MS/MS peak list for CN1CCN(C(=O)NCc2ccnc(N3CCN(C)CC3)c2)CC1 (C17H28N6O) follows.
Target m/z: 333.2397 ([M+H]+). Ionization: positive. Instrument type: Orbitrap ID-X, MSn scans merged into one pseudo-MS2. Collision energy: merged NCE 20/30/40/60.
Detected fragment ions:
42.034 3
43.042 2
44.049 13
56.049 3
58.065 41
63.023 4
70.065 2
99.092 4
101.107 100
133.076 3
134.084 28
176.082 73
202.098 2
233.140 16
276.182 3
333.239 11
